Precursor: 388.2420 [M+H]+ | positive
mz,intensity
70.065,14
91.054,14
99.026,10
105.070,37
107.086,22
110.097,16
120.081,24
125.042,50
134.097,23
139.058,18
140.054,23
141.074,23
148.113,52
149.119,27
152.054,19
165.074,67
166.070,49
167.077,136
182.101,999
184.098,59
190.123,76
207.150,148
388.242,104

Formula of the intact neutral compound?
C22H33N3OS
PRECURSOR_FORMULA:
C22H34N3OS+
Assign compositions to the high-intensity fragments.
207.150 C12H19N2O+, 190.123 C12H16NO+, 182.101 C10H16NS+, 167.077 C9H13NS+, 165.074 C10H13S+
Best-matching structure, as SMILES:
N(Cc1ccccc1CN1CCC(O)C1)C(C)c1sc(C(C)(C)C)nc1C
Which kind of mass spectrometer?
Bruker timsTOF Pro 2
Collision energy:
stepped 20/40/60 eV
CCS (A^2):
194.7
